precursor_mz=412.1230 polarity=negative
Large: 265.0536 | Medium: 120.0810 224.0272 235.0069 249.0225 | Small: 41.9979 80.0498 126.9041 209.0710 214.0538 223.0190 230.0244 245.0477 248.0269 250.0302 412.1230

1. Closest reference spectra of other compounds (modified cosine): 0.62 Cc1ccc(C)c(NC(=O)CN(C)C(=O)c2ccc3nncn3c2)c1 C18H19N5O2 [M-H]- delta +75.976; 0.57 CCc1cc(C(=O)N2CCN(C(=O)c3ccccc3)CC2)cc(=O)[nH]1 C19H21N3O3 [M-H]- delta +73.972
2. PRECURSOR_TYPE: [M-H]-
3. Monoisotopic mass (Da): 413.1306
4. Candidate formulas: C22H21ClFN3O2 (-0.9 ppm), C25H20ClN3O (+1.9 ppm), C17H30Cl2NO4P (+3.2 ppm), C13H28N5O4PS2 (-4.3 ppm); 82 CHNOPSFCl formulas within 5 ppm
5. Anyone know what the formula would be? C22H21ClFN3O2
6. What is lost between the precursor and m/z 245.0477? C9H10FNO
7. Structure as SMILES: Cc1ccc(C)c(NC(=O)N2CCc3c(c(=O)c4ccc(Cl)c(F)c4n3C)C2)c1
8. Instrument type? Orbitrap ID-X
9. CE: merged NCE 20/30/60
